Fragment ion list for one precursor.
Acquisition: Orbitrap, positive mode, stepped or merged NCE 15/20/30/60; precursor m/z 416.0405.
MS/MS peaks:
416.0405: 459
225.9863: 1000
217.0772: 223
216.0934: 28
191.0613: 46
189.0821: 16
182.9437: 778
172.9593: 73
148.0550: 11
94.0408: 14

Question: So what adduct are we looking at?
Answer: [M+H]+
Question: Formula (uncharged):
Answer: C19H15BrFN3O2
Question: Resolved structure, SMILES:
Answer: O=C(NCCn1nc(-c2ccc(F)cc2)ccc1=O)c1cccc(Br)c1
